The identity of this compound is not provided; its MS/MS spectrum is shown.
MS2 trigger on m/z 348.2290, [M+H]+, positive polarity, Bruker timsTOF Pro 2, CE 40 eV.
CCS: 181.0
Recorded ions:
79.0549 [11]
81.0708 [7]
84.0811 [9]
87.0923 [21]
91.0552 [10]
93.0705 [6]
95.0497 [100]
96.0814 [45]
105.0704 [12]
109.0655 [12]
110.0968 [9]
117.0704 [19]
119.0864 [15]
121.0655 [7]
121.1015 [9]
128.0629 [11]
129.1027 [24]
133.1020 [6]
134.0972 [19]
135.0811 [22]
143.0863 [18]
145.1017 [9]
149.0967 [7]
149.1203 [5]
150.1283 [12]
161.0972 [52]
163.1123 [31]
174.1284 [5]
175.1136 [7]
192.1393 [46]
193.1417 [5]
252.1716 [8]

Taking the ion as [M+H]+, the neutral mass is 348.2290 - 1.0073 = 347.2217 Da.
Within 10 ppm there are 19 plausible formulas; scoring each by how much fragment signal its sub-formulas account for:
C19H29N3O3 +2.4 ppm, 98%
C13H30N7O2P +5.4 ppm, 82%
C12H26FN9O2 +6.8 ppm, 82%
C24H29NO -9.2 ppm, 89%
For C19H29N3O3, m/z 129.1027 corresponds to C6H13N2O+; C24H29NO offers no such fragment.
Fragment-based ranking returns C19H29N3O3; error = +2.4 ppm, RDBE = 7.
Breaking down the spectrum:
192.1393 C12H18NO+, loss of C7H12N2O2
163.1123 C11H15O+, loss of C8H15N3O2
161.0972 C11H13O+, loss of C8H17N3O2
135.0811 C9H11O+, loss of C10H19N3O2
134.0972 C9H12N+, loss of C10H18N2O3
129.1027 C6H13N2O+, loss of C13H17NO2
96.0814 C6H10N+, loss of C13H20N2O3
95.0497 C6H7O+, loss of C13H23N3O2
87.0923 C4H11N2+, loss of C15H19NO3
Confirmed: CC(=O)N1CCN(C(=O)CN2CCCCCC2c2ccc(C)o2)CC1 (C19H29N3O3).
